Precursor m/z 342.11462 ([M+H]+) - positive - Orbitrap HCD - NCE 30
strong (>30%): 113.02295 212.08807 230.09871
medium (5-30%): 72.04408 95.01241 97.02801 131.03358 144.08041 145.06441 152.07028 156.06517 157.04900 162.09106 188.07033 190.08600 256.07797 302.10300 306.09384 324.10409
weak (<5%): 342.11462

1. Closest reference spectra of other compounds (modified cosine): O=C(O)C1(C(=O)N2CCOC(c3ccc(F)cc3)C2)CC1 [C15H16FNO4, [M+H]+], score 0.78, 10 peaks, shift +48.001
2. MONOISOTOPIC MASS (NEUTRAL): 341.1075
3. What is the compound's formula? C16H17F2NO5
4. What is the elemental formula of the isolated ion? C16H18F2NO5+
5. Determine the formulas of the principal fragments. 324.10409 C16H16F2NO4+, 256.07797 C12H12F2NO3+, 230.09871 C11H14F2NO2+, 212.08807 C11H12F2NO+, 190.08600 C11H12NO2+, 157.04900 C7H9O4+, 113.02295 C5H5O3+, 95.01241 C5H3O2+
6. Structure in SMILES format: c1(OC(F)F)cccc(C2CN(C(=O)C3(C(=O)O)CC3)CCO2)c1
